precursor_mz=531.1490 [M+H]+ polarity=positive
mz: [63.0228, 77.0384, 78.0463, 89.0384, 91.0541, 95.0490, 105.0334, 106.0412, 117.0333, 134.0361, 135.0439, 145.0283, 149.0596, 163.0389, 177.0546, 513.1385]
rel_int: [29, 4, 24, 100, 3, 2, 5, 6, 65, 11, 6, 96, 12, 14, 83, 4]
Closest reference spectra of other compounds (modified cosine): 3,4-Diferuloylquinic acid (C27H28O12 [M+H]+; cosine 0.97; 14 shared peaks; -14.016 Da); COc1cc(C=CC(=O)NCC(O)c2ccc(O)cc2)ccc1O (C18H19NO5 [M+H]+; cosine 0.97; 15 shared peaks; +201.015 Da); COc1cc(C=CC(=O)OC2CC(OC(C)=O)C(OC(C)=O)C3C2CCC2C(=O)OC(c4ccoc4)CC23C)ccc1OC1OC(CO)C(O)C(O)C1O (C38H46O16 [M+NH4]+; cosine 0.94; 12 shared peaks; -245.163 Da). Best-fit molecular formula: C26H26O12. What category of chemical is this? Organic oxygen compounds / Organooxygen compounds. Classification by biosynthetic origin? Shikimates and Phenylpropanoids / Phenylpropanoids (C6-C3) / Cinnamic acids and derivatives. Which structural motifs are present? carboxylic acid, ester, phenol, alcohol, methoxy, benzene ring. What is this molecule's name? 4-Caffeoyl-5-feruloylquinic acid. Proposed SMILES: COc1cc(C=CC(=O)OC2CC(O)(C(=O)O)CC(O)C2OC(=O)C=Cc2ccc(O)c(O)c2)ccc1O. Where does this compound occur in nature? Coffea canephora. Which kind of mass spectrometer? Orbitrap ID-X, MSn scans merged into one pseudo-MS2. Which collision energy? NCE 15/20/40/60 merged.
